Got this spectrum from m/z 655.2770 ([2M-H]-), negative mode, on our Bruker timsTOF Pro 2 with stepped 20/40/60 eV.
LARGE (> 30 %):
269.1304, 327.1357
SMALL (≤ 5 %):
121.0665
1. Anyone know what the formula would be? C18H20N2O4
2. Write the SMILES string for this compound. Cc1cc(C(=O)NC(C)c2cccnc2)cc(C)c1OCC(=O)O
